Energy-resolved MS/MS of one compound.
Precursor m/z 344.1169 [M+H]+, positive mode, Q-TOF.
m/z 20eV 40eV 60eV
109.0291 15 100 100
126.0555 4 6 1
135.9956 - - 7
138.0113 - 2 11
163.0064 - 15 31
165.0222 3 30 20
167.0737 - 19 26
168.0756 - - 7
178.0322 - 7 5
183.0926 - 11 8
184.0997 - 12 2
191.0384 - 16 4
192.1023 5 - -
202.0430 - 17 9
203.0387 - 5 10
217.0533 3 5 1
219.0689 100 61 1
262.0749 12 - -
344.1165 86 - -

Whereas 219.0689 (C12H12ClN2+) is the most intense fragment under gentle conditions, 109.0291 (C6H5O2+) prevails under harsh ones.
FRAGMENTS	262.0749 C13H13ClN3O+; 219.0689 C12H12ClN2+; 202.0430 C12H9ClN+; 191.0384 C10H8ClN2+; 184.0997 C12H12N2+; 167.0737 C12H9N+; 165.0222 C8H6ClN2+; 163.0064 C8H4ClN2+
FORMULA	C18H18ClN3O2
SMILES	Cc1ccc(C(=O)NC2CCN(c3ccc(Cl)cc3C#N)CC2)o1
NAME	N-[1-(4-chloro-2-cyanophenyl)piperidin-4-yl]-5-methylfuran-2-carboxamide
